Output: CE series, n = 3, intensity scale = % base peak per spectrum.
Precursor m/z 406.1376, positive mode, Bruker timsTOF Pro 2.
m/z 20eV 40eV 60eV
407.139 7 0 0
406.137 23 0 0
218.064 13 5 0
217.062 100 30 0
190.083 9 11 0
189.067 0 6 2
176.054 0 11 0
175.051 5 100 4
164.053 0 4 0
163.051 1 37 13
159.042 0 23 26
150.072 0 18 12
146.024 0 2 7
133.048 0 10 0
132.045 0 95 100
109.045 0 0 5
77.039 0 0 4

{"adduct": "[M+H]+", "fragments": "217.062 C11H9N2O3+; 190.083 C9H11F3N+; 159.042 C8H6F3+", "formula": "C20H18F3N3O3", "smiles": "FC(F)(F)c1ccccc1CN(C)C(=O)CCn1c(=O)[nH]c(=O)c2ccccc21"}
